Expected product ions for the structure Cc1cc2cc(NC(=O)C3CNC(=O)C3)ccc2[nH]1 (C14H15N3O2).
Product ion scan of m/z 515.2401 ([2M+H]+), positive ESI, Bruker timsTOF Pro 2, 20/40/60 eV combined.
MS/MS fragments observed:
major at m/z 258.125 / 229.098.
moderate at m/z 211.086 / 201.103 / 147.092.
minor at m/z 183.093 / 84.045.
Collision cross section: 221.2
